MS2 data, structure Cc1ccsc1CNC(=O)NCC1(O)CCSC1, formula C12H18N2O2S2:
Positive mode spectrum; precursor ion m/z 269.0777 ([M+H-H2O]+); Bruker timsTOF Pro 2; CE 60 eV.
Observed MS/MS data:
67.0548 72
70.9947 80
77.0388 345
78.0473 92
78.0499 91
85.0104 75
99.0258 202
111.0265 1000
